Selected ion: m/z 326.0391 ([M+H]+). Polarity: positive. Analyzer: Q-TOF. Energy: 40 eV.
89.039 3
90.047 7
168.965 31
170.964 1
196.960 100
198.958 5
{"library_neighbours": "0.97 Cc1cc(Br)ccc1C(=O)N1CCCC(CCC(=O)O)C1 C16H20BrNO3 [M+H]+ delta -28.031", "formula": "C14H16BrNO3", "fragments": "196.960 C8H6BrO+; 168.965 C7H6Br+; 90.047 C7H6+", "smiles": "Cc1ccc(C(=O)N(CC(=O)O)CC2CC2)c(Br)c1"}
